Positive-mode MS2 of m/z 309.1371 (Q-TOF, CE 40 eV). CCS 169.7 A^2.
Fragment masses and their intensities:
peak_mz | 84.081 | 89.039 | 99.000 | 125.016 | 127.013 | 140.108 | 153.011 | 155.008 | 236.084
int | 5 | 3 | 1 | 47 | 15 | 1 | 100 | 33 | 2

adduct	[M+H]+
formula	C16H21ClN2O2
smiles	CCC(=O)NC1CCCN(C(=O)c2cccc(Cl)c2C)C1
